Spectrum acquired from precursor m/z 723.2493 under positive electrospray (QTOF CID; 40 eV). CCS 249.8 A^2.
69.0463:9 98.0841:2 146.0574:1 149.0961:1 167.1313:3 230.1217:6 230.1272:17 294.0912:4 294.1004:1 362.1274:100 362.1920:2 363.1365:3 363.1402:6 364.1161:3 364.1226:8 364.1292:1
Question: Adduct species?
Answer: [2M+H]+
Question: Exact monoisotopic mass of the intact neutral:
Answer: 361.1209
Question: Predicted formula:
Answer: C16H19N5O3S
Question: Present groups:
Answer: tertiary amine, sulfonamide, benzene ring, piperazine, imidazole
Question: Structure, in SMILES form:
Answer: CN1CCN(S(=O)(=O)Cc2noc3ccccc23)CC1c1ncc[nH]1
